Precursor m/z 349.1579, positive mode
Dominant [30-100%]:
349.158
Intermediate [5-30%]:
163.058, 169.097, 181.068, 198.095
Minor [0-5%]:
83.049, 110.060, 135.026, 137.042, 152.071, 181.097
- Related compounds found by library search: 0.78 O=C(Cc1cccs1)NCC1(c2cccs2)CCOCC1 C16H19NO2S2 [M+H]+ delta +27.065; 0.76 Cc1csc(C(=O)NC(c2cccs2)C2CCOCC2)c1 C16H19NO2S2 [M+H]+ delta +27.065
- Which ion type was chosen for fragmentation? [M+H]+
- Determine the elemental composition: C18H24N2O3S
- Please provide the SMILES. Cc1noc(C)c1CCC(=O)NCC1(c2ccsc2)CCOCC1
- Instrument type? Orbitrap ID-X
- Collision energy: 20% (normalized)
